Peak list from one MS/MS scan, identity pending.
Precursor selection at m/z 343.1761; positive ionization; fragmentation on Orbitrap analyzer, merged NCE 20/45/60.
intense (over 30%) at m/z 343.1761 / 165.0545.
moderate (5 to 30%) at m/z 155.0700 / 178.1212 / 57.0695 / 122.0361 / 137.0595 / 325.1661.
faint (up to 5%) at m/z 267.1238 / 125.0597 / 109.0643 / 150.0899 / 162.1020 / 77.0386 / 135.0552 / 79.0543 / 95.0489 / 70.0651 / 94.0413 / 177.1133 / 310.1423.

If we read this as [M+H]+, the neutral should be 343.1761 - 1.0073 = 342.1688 Da.
5 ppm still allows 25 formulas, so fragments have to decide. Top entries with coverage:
C18H22N4O3 -1.1 ppm, 100%
C10H24ClFN8O2 -1.9 ppm, 84%
C11H22N10OS -3.1 ppm, 83%
C11H28ClN6O2P -3.4 ppm, 84%
C15H23FN4O4 -4.4 ppm, 97%
The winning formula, C18H22N4O3, shows a -1.1 ppm deviation and RDBE 10.
What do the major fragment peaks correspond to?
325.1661 C18H21N4O2+, loss of water (H2O)
267.1238 C15H15N4O+, loss of C3H8O2
178.1212 C9H14N4+, loss of C9H9O3
165.0545 C9H9O3+, loss of C9H14N4
137.0595 C8H9O2+, loss of C10H14N4O
125.0597 C7H9O2+, loss of C11H14N4O
122.0361 C7H6O2+, loss of C11H17N4O
57.0695 C4H9+, loss of C14H14N4O3; butyl cation
These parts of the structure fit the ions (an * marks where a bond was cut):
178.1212 *NCc1ccnc(N2CCCC2)n1
165.0545 *C(=O)c1cc(OC)cc(OC)c1
137.0595 *c1cc(OC)cc(OC)c1
57.0695 *CCCC*
This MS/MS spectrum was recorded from COc1cc(OC)cc(C(=O)NCc2ccnc(N3CCCC3)n2)c1, which has the formula C18H22N4O3.
